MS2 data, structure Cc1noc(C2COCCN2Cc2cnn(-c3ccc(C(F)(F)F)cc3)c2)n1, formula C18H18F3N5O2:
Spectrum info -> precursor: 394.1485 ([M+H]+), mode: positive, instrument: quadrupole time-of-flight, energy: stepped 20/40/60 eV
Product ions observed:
s, > 30 %: m/z 225.064
m, 5–30 %: m/z 198.053 310.117
w, ≤ 5 %: m/z 145.027 155.061 172.038 196.038 205.058
Collision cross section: 195.5
